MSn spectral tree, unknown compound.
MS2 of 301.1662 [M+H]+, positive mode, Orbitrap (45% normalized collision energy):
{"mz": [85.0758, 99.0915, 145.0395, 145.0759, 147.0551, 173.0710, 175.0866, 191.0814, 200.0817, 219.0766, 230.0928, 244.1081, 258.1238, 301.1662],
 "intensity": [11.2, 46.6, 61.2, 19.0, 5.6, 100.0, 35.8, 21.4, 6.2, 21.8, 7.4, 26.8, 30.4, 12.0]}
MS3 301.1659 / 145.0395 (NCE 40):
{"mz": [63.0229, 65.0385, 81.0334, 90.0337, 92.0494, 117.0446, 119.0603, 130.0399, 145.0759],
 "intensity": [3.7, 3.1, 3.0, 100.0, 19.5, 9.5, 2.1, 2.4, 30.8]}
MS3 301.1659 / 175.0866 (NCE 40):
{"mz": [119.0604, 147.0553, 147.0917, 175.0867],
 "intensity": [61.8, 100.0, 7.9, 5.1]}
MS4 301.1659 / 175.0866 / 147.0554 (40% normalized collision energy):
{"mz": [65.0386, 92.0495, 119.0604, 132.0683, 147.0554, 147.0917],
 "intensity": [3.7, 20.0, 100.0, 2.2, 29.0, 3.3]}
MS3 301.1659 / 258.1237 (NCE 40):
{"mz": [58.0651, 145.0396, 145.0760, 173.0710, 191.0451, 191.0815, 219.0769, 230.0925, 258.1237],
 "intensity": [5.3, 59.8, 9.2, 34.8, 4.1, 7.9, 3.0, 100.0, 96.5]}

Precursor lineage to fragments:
C16H21N4O2+, minus C8H16N2O gives C8H5N2O+
C16H21N4O2+, minus C6H10N2O gives C10H11N2O+, minus C2H4 gives C8H7N2O+
C16H21N4O2+, minus C2H5N gives C14H16N3O2+
Q: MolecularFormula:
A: C16H20N4O2
Q: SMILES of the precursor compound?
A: CCn1c(=O)c(C(=O)N2CCN(C)CC2)nc2ccccc21
Q: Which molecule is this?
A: 1-ETHYL-3-(4-METHYLPIPERAZINE-1-CARBONYL)-1,2-DIHYDROQUINOXALIN-2-ONE
